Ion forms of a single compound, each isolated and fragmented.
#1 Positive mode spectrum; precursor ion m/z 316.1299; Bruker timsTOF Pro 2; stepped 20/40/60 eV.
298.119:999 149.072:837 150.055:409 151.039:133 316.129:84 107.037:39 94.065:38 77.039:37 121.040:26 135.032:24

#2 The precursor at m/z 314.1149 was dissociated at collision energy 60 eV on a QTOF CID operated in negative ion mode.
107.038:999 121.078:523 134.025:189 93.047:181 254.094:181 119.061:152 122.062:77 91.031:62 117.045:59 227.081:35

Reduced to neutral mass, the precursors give 315.1226 from 316.1299 as [M+H]+; 315.1222 from 314.1149 as [M-H]-.
Question: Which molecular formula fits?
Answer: C16H17N3O4
Question: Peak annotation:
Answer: from the [M-H]- precursor, 254.094 C14H12N3O2-, 134.025 C7H4NO2-, 121.078 C7H9N2-, 107.038 C6H5NO-, 93.047 C5H5N2-
Question: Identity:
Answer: 2-methoxy-4-(4,5,6,7-tetrahydro-1H-indazole-3-amido)benzoic acid
Question: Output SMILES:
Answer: COc1cc(NC(=O)c2n[nH]c3c2CCCC3)ccc1C(=O)O
